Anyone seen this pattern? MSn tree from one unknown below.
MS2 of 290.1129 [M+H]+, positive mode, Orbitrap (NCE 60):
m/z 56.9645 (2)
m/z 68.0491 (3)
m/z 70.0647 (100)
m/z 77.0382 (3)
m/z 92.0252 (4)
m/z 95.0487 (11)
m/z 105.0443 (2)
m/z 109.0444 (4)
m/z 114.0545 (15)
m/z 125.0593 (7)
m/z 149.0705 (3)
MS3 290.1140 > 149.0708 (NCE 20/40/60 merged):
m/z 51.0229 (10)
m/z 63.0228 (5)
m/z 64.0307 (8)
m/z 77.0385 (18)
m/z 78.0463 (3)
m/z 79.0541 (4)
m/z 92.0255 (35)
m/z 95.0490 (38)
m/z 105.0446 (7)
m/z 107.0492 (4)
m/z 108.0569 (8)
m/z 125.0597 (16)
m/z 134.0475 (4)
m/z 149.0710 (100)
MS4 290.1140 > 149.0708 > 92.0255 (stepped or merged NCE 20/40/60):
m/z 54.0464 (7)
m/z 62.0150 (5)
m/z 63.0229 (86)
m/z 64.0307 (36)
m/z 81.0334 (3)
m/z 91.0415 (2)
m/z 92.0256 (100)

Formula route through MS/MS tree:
C14H16N3O4+ -(C6H7NO3)-> C8H9N2O+ -(C2H5N2)-> C6H4O+
Give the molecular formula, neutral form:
C14H15N3O4
Give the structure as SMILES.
COc1cccc(-c2noc(N3CCCC3C(=O)O)n2)c1
